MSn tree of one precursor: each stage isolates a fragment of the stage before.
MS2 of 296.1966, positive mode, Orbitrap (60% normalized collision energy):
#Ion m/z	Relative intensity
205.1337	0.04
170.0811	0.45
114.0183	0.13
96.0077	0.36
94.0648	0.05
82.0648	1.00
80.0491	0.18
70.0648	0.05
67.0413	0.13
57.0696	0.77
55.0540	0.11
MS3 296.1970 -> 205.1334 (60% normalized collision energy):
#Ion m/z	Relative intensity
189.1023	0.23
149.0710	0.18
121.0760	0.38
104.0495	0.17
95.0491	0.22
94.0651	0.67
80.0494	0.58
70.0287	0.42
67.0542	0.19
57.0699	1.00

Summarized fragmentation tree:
C15H26N3O3+ -(C3H9NO2)-> C12H17N2O+
Precursor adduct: [M+H]+. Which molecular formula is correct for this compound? C15H25N3O3. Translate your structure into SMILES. CCOC1CN(C(=O)c2coc(C(C)(C)C)n2)CC1CN.
